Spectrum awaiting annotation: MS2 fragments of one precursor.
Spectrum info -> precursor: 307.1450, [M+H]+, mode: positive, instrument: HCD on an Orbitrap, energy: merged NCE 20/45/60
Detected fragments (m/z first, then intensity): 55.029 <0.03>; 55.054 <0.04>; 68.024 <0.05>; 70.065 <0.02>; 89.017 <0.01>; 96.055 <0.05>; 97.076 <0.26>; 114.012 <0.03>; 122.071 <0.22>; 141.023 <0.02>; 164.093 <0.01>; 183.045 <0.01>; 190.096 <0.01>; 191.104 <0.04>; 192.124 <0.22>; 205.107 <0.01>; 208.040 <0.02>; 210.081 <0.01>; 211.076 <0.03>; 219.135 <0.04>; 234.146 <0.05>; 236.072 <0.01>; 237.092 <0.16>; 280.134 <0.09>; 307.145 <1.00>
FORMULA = C12H18N8S
SMILES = CCNc1nc(N2CCCC2)nc(-n2cnc(SC)n2)n1
NAME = N-ETHYL-4-[3-(METHYLSULFANYL)-1H-1,2,4-TRIAZOL-1-YL]-6-(PYRROLIDIN-1-YL)-1,3,5-TRIAZIN-2-AMINE
